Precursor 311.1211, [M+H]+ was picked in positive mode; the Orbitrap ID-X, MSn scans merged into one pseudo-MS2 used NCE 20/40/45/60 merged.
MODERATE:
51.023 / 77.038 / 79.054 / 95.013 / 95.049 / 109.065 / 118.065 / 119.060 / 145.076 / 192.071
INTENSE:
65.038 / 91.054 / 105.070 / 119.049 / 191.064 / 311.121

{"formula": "C18H18N2OS", "smiles": "Cc1ccc(C(=O)CSc2nc(C)c(C)c(C)c2C#N)cc1", "name": "4,5,6-trimethyl-2-{[2-(4-methylphenyl)-2-oxoethyl]sulfanyl}nicotinonitrile"}
